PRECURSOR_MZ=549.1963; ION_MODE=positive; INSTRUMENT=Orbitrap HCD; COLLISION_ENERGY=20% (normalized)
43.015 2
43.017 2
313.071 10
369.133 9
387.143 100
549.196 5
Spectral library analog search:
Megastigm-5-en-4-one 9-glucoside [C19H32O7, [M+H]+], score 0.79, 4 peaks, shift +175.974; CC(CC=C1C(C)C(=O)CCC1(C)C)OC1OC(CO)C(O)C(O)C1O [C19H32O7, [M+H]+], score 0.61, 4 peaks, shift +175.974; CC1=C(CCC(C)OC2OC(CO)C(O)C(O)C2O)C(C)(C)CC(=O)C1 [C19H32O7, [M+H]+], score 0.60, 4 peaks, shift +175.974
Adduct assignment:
[M+H]+
Candidate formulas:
C32H25F5N2O (+0.6 ppm), C27H32O12 (-0.6 ppm), C19H33ClF4N8S2 (-0.7 ppm), C18H37ClF4N4O4S2 (+1.7 ppm); 286 CHNOPSFCl formulas within 5 ppm
What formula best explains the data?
C27H32O12
Annotated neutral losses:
C6H10O5 (an anhydrohexose) to 387.143, C6H12O6 (a hexose) to 369.133
Chemical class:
Flavonoids
Structural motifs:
phenol; alcohol; methoxy; glycoside; benzene ring
Identify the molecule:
Maohuoside A
2D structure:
C1(Oc2cc(O)c3c(=O)c(O)c(-c4ccc(OC)cc4)oc3c2CCC(C)(C)O)OC(CO)C(O)C(O)C1O
